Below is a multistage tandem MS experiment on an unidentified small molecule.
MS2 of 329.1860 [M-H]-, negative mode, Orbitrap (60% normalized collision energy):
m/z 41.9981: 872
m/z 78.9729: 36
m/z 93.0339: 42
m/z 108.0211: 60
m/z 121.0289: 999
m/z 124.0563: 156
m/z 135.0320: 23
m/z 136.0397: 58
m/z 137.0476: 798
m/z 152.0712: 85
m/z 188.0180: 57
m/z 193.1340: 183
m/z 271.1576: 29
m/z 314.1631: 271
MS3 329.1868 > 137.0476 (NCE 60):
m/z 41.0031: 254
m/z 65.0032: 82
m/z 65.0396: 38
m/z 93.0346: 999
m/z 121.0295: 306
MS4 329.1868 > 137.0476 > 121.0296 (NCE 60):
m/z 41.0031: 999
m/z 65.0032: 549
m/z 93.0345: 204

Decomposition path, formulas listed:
C19H25N2O3- -(C12H18NO)-> C7H7NO2- -(H2N)-> C7H5O2-
Proposed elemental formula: C19H26N2O3
Which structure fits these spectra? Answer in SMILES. COc1ccc(CNC(=O)NC23CC4CC(CC(C4)C2)C3)cc1O
